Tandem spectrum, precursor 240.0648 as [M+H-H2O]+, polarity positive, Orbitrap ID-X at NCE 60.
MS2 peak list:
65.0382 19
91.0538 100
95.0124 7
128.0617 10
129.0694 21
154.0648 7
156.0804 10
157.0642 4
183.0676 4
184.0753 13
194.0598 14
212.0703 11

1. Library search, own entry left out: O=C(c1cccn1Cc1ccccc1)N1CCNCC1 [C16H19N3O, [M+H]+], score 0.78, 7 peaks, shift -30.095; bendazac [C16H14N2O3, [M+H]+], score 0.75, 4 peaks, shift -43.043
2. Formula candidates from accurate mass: C9H11F4NO3 (+2.3 ppm), C14H11NO4 (-2.8 ppm), C6H13ClFN5O3 (-3.9 ppm); 11 CHNOPSFCl formulas within 5 ppm
3. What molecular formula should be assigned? C14H11NO4
4. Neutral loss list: CO (carbon monoxide) to 212.0703, CH2O2 (formic acid (or H2O + CO)) to 194.0598
5. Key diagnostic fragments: 91.0538 = benzyl/tropylium
6. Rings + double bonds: 10
7. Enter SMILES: c1cccc2c1CC(=O)N2Cc1ccoc1C(=O)O
8. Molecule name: 3-[(2-oxo-2,3-dihydro-1H-indol-1-yl)methyl]furan-2-carboxylic acid
